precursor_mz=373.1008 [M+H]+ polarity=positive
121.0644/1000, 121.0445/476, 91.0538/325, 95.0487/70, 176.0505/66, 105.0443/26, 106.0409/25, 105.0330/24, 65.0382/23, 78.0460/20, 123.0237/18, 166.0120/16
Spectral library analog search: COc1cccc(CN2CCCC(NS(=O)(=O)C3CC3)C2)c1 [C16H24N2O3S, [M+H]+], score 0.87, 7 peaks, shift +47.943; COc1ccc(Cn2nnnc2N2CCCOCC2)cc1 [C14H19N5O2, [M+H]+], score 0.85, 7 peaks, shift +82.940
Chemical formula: C19H17FN2O3S
Major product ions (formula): 121.0644 C8H9O+; 95.0487 C6H7O+; 91.0538 C7H7+
Q: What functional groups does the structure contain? amide, methoxy, thioether, benzene ring, aryl fluoride
What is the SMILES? COc1cccc(CNC(=O)CSc2ncc(-c3ccc(F)cc3)o2)c1
MS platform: Orbitrap ID-X
Energy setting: NCE 60%
